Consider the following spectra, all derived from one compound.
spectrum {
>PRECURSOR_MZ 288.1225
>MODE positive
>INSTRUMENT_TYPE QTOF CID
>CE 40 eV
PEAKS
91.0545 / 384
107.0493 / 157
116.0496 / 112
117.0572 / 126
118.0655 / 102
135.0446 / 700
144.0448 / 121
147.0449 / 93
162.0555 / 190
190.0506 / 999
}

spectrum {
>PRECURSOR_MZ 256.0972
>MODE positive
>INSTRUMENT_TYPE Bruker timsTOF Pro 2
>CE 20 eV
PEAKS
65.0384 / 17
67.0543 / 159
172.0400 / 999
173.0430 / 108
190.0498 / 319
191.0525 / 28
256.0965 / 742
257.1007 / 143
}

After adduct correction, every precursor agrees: 287.1152 from 288.1225 as [M+H]+, 287.1161 from 256.0972 as [M+H-CH3OH]+.
{"formula": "C16H17NO4", "fragments": "from the [M+H-CH3OH]+ precursor, 190.0498 C10H8NO3+, 172.0400 C10H6NO2+, 67.0543 C5H7+", "smiles": "COC1CCCC1OC(=O)c1ccc(-c2cnco2)cc1"}
